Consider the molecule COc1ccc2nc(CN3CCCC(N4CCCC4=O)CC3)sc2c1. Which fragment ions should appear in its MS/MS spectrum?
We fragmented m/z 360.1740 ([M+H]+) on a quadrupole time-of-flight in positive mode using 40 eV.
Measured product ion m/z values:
275.1210 ... 4
195.1498 ... 68
180.0290 ... 6
178.0329 ... 97
177.1397 ... 5
166.1234 ... 4
163.0098 ... 9
152.1079 ... 13
112.1130 ... 8
110.0972 ... 100
100.0763 ... 3
82.0657 ... 4
CCS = 189.0
